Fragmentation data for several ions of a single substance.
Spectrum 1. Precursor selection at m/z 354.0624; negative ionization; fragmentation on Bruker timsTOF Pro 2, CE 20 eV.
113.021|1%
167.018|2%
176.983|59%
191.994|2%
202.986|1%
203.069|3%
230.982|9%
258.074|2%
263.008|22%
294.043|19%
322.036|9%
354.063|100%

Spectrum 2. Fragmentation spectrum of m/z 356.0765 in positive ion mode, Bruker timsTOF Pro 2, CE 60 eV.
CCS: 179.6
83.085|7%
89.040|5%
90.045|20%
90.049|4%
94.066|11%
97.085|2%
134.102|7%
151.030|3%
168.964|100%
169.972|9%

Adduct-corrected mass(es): 355.0697 from 354.0624 as [M-H]-, 355.0692 from 356.0765 as [M+H]+.
Q: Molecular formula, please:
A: C16H15F2NO4S
Q: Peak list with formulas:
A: from the [M-H]- precursor, 322.036 C15H10F2NO3S-; 294.043 C14H10F2NO2S-; 263.008 C9H7F2NO4S-; 230.982 C8H3F2NO3S-; 176.983 C6H3F2O2S-
Q: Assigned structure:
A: COC(=O)C(Cc1ccccc1)NS(=O)(=O)c1cc(F)cc(F)c1
